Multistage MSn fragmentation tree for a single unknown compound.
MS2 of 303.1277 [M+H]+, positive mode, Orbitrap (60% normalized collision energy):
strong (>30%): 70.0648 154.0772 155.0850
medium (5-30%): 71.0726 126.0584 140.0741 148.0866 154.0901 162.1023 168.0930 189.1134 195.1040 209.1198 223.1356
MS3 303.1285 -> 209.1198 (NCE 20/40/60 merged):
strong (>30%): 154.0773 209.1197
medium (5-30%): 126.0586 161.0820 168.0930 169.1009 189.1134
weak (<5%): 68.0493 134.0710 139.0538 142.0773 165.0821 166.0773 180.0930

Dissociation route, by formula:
C12H20FN4O2S+ -(C2H6O2S)-> C10H14FN4+
formula: C12H19FN4O2S
name: N-[1-(6-ethyl-5-fluoropyrimidin-4-yl)pyrrolidin-3-yl]-N-methylmethanesulfonamide
smiles: CCc1ncnc(N2CCC(N(C)S(C)(=O)=O)C2)c1F
